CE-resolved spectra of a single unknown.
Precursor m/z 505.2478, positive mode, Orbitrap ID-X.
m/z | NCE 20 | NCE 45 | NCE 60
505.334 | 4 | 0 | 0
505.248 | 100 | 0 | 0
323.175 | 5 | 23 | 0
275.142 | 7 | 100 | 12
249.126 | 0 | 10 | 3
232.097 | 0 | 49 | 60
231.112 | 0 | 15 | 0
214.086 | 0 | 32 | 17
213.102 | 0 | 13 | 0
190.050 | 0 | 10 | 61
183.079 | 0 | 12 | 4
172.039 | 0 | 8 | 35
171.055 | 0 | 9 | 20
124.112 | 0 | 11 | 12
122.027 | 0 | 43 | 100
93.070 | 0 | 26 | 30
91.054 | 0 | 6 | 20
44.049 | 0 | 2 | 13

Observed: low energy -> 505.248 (C25H37N4O5S+) base peak; high energy -> 122.027 (C3H8NO2S+) base peak.
Question: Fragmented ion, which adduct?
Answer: [M+H]+
Question: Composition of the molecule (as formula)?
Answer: C25H36N4O5S
Question: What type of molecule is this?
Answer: Quinolines and derivatives
Question: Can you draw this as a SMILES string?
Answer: CC(C)n1c(=O)c(C(=O)NC2CC3CCC(C2)N3CC(O)CN(C)S(C)(=O)=O)cc2ccccc21
Question: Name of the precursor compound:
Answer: Velusetrag
